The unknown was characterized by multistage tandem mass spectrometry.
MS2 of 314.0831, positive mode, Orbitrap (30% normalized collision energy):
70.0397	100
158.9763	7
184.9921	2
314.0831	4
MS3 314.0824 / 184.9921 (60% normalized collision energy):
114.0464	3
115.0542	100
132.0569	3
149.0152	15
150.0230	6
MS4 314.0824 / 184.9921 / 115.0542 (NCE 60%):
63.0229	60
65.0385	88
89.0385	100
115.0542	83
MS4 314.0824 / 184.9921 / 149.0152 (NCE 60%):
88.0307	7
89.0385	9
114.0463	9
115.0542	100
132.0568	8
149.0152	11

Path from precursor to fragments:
C14H18Cl2N3O+, minus C5H11N3O gives C9H7Cl2+, minus ClH gives C9H6Cl+
1. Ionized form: [M+H]+
2. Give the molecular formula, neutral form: C14H17Cl2N3O
3. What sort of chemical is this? Halobenzenes
4. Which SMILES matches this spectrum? CCCCC(O)(Cn1cncn1)c1ccc(Cl)cc1Cl
5. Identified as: Hexaconazole
